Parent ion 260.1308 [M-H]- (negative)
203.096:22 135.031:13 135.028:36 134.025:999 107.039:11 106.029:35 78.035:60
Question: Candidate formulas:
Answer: C12H20FNO4 (+1.7 ppm), C13H16FN5 (-3.4 ppm), C15H19NO3 (+6.1 ppm), C13H21F2NS (+6.9 ppm), C10H17F2N5O (-7.8 ppm); 8 CHNOPSFCl formulas within 10 ppm
Question: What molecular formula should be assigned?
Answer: C15H19NO3
Question: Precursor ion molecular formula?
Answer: C15H18NO3-
Question: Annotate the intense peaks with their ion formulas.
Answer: 134.025 C7H4NO2-; 106.029 C6H4NO-; 78.035 C5H4N-
Question: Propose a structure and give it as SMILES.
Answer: O=C(Nc1ccc(OC2COC2)cc1)C1CCCC1
Question: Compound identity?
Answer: N-[4-(oxetan-3-yloxy)phenyl]cyclopentanecarboxamide
Question: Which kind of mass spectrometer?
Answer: Bruker timsTOF Pro 2
Question: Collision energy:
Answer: 40 eV
Question: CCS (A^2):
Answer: 171.2
